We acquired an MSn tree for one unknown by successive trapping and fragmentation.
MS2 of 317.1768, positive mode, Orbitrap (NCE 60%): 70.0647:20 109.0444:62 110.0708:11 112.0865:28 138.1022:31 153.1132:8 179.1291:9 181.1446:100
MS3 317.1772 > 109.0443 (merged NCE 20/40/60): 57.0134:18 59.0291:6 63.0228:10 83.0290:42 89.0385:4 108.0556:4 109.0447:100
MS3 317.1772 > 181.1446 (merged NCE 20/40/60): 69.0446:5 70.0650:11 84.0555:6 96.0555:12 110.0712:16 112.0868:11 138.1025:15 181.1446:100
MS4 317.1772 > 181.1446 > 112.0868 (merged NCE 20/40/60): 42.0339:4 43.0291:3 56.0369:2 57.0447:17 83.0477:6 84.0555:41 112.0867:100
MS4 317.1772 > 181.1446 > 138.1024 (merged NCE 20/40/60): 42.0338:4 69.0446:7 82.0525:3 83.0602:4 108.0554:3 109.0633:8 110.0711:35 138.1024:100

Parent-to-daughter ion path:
C17H22FN4O+ -(C10H16N4O)-> C7H6F+
C17H22FN4O+ -(C8H5FO)-> C9H17N4+ -(C4H7N)-> C5H10N3+
C17H22FN4O+ -(C8H5FO)-> C9H17N4+ -(C2H5N)-> C7H12N3+
adduct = [M+H]+
formula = C17H21FN4O
smiles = CCn1ccnc1N1CCN(C(=O)Cc2ccc(F)cc2)CC1
